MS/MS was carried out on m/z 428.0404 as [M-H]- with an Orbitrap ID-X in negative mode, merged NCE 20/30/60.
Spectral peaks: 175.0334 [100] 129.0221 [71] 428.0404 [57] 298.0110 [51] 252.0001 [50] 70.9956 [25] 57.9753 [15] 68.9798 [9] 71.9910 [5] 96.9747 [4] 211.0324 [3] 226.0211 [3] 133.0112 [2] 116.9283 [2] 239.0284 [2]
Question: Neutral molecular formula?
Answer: C19H16ClN5OS2
Question: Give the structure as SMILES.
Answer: Cc1nn(-c2nc(CC(=O)Nc3nc(-c4ccccc4)cs3)cs2)c(C)c1Cl
